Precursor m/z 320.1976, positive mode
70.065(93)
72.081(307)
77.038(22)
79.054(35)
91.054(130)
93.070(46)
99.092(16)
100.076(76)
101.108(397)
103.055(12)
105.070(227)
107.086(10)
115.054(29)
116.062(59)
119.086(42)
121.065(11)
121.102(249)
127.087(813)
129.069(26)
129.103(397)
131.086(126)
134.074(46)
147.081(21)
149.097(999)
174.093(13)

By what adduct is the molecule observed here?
[M+H]+
What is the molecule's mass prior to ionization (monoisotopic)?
319.1896
What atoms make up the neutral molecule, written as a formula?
C17H25N3O3
Propose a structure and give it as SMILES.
Cc1cc(CCNC(=O)N2CC(=O)N(C)C(C)C2)cc(C)c1O
Instrument:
Bruker timsTOF Pro 2
Collision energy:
40 eV
Collision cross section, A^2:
176.7
